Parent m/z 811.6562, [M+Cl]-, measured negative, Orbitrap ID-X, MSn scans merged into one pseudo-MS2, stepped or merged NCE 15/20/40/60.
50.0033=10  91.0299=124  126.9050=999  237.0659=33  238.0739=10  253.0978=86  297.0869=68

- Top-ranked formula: C15H11I4NO4
- Assign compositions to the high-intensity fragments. 126.9050 I-
- DBE: 9
- Best-matching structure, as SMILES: NC(Cc1cc(I)c(Oc2cc(I)c(O)c(I)c2)c(I)c1)C(=O)O
- Compound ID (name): L-thyroxine
- What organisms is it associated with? Homo sapiens
